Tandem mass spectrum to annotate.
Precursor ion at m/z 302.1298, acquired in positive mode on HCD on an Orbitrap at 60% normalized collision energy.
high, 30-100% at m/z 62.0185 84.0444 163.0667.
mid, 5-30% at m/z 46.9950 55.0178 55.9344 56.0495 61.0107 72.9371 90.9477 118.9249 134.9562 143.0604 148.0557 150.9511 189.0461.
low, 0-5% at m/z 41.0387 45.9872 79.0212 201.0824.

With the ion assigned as [M+H]+, the free molecule has mass 302.1298 - 1.0073 = 301.1225.
Mass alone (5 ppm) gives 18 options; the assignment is C16H16FN3O2, error -0.4 ppm, RDBE 10.
Interpretation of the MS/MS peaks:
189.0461 C10H6FN2O+, loss of C6H11NO
163.0667 C9H8FN2+, loss of C7H9NO2
148.0557 C9H7FN+, loss of C7H10N2O2
84.0444 C4H6NO+, loss of C12H11FN2O
56.0495 C3H6N+, loss of C13H11FN2O2
The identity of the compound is CC(C(=O)Nc1cnc2c(F)cccc2c1)C1CCC(=O)N1, formula C16H16FN3O2.
